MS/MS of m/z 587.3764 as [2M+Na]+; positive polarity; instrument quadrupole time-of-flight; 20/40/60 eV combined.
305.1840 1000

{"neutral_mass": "282.1943", "formula": "C15H26N2O3"}
